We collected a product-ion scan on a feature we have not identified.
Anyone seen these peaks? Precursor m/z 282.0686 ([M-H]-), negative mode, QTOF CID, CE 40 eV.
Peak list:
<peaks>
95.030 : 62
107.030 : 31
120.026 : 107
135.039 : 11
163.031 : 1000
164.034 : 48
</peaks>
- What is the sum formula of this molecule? C15H10FN3O2
- Which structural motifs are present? amide; benzene ring; aryl fluoride
- Can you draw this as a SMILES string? O=C(Nc1nonc1-c1ccccc1)c1ccc(F)cc1
